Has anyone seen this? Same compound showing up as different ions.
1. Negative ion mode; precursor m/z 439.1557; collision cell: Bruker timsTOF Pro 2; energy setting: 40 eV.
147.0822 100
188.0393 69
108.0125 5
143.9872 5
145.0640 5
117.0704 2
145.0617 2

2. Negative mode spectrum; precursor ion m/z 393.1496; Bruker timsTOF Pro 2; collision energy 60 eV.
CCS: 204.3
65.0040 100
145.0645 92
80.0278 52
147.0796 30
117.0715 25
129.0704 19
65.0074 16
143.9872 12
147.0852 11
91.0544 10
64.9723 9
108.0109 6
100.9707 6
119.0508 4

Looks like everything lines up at 394.1575 from 439.1557 as [M+HCOO]-; 394.1569 from 393.1496 as [M-H]- neutral.
Proposed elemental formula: C19H26N2O5S. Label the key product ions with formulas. from the [M+HCOO]- precursor, 188.0393 C7H10NO3S-, 147.0822 C10H11O-, 145.0640 C10H9O-, 143.9872 C5H4O3S-, 108.0125 C2H6NO2S-. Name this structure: 4-(dimethylsulfamoyl)-N-{3-hydroxy-2-[(4-methylphenyl)methyl]propyl}-5-methylfuran-2-carboxamide. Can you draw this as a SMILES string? CN(C)S(=O)(=O)c1cc(C(=O)NCC(CO)Cc2ccc(C)cc2)oc1C.
